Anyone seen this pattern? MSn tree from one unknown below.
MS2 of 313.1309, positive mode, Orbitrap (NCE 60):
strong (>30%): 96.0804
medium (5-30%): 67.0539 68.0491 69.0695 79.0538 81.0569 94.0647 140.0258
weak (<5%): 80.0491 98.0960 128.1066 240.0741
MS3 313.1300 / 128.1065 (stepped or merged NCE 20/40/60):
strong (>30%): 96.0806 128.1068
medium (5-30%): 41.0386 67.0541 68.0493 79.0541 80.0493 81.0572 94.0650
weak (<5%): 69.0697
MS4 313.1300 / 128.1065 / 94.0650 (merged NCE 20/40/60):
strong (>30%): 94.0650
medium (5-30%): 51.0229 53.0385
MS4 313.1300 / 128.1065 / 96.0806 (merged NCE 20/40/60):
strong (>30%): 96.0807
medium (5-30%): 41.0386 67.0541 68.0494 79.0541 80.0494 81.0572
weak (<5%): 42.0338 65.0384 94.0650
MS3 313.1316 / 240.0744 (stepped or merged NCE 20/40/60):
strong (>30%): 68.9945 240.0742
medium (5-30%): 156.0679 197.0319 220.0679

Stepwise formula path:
C15H22ClN2O3+, minus C8H8ClNO2 gives C7H14NO+, minus CH6O gives C6H8N+
C15H22ClN2O3+, minus C8H8ClNO2 gives C7H14NO+, minus CH4O gives C6H10N+
{"adduct": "[M+H]+", "formula": "C15H21ClN2O3", "smiles": "COCC1(O)CCN(C(=O)Nc2ccc(Cl)cc2C)CC1"}
